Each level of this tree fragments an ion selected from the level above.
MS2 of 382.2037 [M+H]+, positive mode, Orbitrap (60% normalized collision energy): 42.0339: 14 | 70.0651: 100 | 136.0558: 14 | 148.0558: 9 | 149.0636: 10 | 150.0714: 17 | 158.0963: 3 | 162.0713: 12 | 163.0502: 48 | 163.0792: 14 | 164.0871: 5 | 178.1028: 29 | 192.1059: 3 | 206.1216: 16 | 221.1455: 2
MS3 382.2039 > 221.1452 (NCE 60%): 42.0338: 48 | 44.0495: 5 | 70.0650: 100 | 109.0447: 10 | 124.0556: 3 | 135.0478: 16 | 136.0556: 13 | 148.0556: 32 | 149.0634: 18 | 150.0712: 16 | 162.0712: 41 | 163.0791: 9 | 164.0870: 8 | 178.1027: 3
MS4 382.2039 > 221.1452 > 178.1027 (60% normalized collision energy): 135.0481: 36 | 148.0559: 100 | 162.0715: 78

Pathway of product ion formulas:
C21H25FN5O+ -(C8H7N3O)-> C13H18FN2+ -(C2H5N)-> C11H13FN+
Based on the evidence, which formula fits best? C21H24FN5O. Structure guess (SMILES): CC(NC(=O)c1cn2ccccc2n1)c1cc(F)ccc1N1CCN(C)CC1.
